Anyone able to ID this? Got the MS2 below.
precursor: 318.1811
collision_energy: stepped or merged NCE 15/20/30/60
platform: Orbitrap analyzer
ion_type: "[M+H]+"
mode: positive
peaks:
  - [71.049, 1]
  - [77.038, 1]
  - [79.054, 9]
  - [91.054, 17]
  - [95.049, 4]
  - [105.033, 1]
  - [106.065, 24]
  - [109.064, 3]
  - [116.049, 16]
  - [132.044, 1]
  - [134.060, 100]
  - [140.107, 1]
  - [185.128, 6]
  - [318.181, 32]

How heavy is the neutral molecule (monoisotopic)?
317.1739
State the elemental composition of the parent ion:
C17H24N3O3+
Main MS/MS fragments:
134.060 C8H8NO+; 106.065 C7H8N+; 91.054 C7H7+
Which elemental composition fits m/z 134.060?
C8H8NO+
Precursor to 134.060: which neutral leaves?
C9H16N2O2
What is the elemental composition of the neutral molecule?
C17H23N3O3
Equivalents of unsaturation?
8
What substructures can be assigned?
amide, aniline nitrogen, benzene ring, piperazine
Annotation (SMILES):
C1COC(C(=O)N2CCN(C(=O)c3ccccc3NC)CC2)C1
